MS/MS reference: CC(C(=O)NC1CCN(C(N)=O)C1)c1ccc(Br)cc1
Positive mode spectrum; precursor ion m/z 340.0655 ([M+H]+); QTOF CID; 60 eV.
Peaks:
mass=104.063, height=100.0 [C8H8+];
mass=182.980, height=18.5 [C8H8Br+];
mass=103.054, height=13.6 [C8H7+];
mass=106.066, height=8.4 [C7H8N+];
mass=113.073, height=6.6;
mass=130.073, height=6.4;
mass=78.048, height=4.8 [C6H6+];
mass=151.076, height=3.0;
mass=184.984, height=2.9 [C7H8BrN+]
